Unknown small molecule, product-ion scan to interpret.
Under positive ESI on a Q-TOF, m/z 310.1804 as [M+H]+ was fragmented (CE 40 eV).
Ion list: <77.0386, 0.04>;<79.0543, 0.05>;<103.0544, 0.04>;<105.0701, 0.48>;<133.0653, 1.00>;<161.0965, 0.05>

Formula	C20H23NO2
Name	N-[2-(3-ethoxyphenyl)cyclopropyl]-3,4-dimethylbenzamide
Smiles	CCOc1cccc(C2CC2NC(=O)c2ccc(C)c(C)c2)c1
